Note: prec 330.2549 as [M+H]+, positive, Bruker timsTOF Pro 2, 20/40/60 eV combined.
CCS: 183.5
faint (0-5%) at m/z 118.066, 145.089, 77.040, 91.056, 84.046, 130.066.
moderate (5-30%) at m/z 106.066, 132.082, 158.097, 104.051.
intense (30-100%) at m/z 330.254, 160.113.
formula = C20H31N3O
smiles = CC(C)(C)C1NC(=O)CCC1NC1CCN(c2ccccc2)CC1
name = (5R,6S)-6-tert-butyl-5-[(1-phenylpiperidin-4-yl)amino]piperidin-2-one
